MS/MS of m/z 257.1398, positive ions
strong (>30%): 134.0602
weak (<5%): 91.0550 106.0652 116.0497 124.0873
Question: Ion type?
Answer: [M+H]+
Question: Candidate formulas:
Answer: C14H16N4O (+0.4 ppm), C12H21N2O2P (-6.0 ppm), C8H18F2N4O3 (-8.5 ppm), C8H21ClN4O3 (+9.0 ppm), C7H21N4O4P (+9.7 ppm); 14 CHNOPSFCl formulas within 10 ppm
Question: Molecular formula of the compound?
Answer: C14H16N4O
Question: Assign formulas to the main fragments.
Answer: 134.0602 C8H8NO+
Question: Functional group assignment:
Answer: amide, aniline nitrogen, benzene ring, pyrazole
Question: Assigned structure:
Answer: [nH]1cc2c(n1)CCCN2C(=O)c1ccccc1NC
Question: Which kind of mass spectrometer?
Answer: Bruker timsTOF Pro 2
Question: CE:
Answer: 20 eV
Question: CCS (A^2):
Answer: 232.3
